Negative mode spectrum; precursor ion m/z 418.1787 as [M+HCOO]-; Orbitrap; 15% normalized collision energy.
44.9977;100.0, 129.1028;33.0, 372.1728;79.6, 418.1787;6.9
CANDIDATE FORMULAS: C20H24FN3O3 (+0.9 ppm), C11H27N5O9 (-1.0 ppm), C18H26F3N3S (+1.5 ppm), C15H28ClN7S (-2.8 ppm), C12H31N5O4S2 (-3.3 ppm); 33 CHNOPSFCl formulas within 5 ppm
FORMULA: C20H24FN3O3
SMILES: CCCNC(=O)C(C)NC(=O)NCc1cccc(Oc2ccccc2F)c1
